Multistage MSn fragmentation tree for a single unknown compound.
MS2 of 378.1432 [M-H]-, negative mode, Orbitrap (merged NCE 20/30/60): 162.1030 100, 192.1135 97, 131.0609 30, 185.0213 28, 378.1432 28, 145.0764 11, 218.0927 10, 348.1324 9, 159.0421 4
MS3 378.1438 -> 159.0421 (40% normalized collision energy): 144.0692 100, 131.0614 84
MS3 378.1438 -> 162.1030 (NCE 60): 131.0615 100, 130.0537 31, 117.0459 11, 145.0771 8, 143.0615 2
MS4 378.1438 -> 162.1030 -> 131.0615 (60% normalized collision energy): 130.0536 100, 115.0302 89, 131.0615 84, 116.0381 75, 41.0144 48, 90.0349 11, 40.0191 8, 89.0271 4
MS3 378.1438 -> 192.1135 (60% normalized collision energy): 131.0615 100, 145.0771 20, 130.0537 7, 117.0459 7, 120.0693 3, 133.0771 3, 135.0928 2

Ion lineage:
C19H19F3N3O2- -(C11H13N3O2)-> C8H6F3-
C19H19F3N3O2- -(C10H7F3O2)-> C9H12N3- -(CH5N)-> C8H7N2-
C19H19F3N3O2- -(C9H5F3O)-> C10H14N3O-
Best-fit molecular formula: C19H20F3N3O2
Give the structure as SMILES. O1CCC2(CC1)c1nc[nH]c1CCN2C(=O)Cc1ccc(C(F)(F)F)cc1
